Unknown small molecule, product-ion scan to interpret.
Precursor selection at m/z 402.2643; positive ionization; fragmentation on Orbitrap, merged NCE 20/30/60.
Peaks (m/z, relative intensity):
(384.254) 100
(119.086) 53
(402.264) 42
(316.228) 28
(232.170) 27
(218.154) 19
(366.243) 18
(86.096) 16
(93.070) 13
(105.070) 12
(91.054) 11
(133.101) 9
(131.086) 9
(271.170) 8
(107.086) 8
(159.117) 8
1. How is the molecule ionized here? [M+H]+
2. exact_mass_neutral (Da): 401.2566
3. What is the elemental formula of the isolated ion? C24H36NO4+
4. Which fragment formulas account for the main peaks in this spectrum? 384.254 C24H34NO3+; 366.243 C24H32NO2+; 316.228 C20H30NO2+
5. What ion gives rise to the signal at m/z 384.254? C24H34NO3+
6. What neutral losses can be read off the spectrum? H2O (water) to 384.254; H4O2 (two waters) to 366.243
7. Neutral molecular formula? C24H35NO4
8. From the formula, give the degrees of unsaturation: 8
9. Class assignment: Organoheterocyclic compounds > Isoindoles and derivatives > Isoindolines
10. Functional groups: lactone, lactam, alcohol
11. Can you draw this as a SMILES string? CC1=CC2C=C(C)C(C)C3C(CC(C)C)NC(=O)C23OC(=O)C=CCC(O)CC1
